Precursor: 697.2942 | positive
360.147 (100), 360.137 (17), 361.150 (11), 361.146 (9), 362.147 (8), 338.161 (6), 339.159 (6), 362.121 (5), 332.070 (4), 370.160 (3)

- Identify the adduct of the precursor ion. [2M+Na]+
- Neutral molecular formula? C18H19N5O2
- What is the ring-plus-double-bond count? 12
- MS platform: Bruker timsTOF Pro 2
- Collision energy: 20 eV
- Collision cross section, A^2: 255.1
